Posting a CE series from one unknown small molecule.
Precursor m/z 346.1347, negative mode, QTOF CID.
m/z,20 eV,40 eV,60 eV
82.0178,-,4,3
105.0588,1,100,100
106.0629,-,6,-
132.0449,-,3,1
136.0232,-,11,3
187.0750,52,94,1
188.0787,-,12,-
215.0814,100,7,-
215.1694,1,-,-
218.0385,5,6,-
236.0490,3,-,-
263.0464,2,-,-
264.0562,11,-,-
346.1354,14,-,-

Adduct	[M-H]-
Fragments	264.0562 C10H10N5O2S-, 136.0232 C7H6NS-, 105.0588 C7H7N-
Formula	C16H21N5O2S
Smiles	N(C(=O)Cn1cnnn1)c1cccc(CS(=O)C2CCCCC2)c1
Name	N-{3-[(cyclohexanesulfinyl)methyl]phenyl}-2-(1H-1,2,3,4-tetrazol-1-yl)acetamide
